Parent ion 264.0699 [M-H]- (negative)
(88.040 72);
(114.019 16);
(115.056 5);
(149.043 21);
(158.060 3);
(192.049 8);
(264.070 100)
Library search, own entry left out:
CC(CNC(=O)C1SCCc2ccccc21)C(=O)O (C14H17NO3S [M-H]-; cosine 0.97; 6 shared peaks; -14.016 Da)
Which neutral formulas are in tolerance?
C13H15NO3S (-0.3 ppm), C7H16N5O2PS (+3.6 ppm), C8H15F4NO2S (+4.6 ppm), C10H16FNO4S (-4.6 ppm), C11H14F3NOS (+8.9 ppm); 23 CHNOPSFCl formulas within 10 ppm
Molecular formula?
C13H15NO3S
How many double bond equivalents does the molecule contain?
7
Tentative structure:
O=C(O)CCNC(=O)C1SCCc2ccccc21
Which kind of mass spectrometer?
Bruker timsTOF Pro 2
Collision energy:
20/40/60 eV combined
CCS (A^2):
227.4
